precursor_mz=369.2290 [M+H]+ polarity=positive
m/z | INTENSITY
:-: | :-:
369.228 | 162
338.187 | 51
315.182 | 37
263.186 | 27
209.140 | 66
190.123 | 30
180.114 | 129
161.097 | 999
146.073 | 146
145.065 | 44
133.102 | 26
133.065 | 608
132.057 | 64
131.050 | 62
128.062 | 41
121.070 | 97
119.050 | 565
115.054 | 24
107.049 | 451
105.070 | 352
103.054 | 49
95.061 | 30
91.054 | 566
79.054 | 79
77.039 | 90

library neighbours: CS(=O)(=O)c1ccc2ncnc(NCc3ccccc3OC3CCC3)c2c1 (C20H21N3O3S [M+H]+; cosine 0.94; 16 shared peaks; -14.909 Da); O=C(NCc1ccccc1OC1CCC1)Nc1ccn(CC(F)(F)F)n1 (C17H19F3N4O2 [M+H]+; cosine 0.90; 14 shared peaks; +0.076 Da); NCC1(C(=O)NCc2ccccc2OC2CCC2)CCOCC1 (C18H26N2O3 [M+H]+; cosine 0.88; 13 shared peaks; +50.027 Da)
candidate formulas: C21H28N4O2 (+1.4 ppm), C19H33N2O3P (-3.1 ppm), C11H29FN10OS (-3.6 ppm); 41 CHNOPSFCl formulas within 10 ppm
formula: C21H28N4O2
groups: lactam; secondary amine; benzene ring; pyrazole
smiles: CN1C(=O)CC(CNCc2ccccc2OCC2CC2)C1c1cnn(C)c1
instrument: Bruker timsTOF Pro 2
collision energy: stepped 20/40/60 eV
ccs: 191.8
